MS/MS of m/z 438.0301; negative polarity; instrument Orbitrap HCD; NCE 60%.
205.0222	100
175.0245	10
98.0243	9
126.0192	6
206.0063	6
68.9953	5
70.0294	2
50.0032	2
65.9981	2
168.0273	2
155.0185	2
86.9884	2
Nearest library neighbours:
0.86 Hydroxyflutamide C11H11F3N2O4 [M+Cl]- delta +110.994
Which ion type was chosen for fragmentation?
[M+Cl]-
What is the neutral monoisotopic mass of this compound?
403.0603
Elemental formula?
C13H11F6N3O5
functional_groups:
amide; alcohol; nitro; benzene ring; trifluoromethyl
Candidate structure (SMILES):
CC(O)(CNC(=O)C(F)(F)F)C(=O)Nc1ccc([N+](=O)[O-])c(C(F)(F)F)c1
Structure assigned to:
Topilutamide
